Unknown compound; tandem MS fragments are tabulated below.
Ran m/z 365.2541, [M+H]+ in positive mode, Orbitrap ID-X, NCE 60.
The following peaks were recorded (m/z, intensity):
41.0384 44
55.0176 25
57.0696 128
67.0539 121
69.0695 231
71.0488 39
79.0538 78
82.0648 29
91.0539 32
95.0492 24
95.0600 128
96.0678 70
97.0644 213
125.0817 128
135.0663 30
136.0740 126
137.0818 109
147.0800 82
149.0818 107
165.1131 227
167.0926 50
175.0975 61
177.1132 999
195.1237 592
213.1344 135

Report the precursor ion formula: C19H33N4O3+
Signature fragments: 57.0696 = butyl cation
Write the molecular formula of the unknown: C19H32N4O3
How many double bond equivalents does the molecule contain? 6
What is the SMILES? C1CCC(c2nnc(N3CC(C)OC4(CCOCC4)C3)n2CC(C)C)O1
